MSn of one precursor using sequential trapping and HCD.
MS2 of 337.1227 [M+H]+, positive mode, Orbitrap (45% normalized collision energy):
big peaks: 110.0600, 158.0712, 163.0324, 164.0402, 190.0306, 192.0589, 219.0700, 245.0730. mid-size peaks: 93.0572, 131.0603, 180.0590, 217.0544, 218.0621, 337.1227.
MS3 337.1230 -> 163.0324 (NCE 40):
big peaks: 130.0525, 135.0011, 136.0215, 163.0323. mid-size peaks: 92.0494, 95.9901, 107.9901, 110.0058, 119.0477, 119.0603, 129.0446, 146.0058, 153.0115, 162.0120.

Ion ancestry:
C17H17N6S+ -(C9H10N4)-> C8H7N2S+
{"formula": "C17H16N6S", "smiles": "c1csc2nc(CC)nc(Nc3cnn(Cc4ccccn4)c3)c12"}
